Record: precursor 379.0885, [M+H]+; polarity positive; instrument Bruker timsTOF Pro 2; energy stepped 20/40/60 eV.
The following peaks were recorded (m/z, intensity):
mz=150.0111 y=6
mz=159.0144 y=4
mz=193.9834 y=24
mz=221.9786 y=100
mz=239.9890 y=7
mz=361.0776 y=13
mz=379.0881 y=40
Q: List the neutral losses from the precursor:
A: H2O (water) to 361.0776
Q: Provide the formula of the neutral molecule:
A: C18H19ClN2O3S
Q: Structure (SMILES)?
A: s1cc(C(=O)N2CCCC(CCC(=O)O)C2)nc1-c1ccccc1Cl
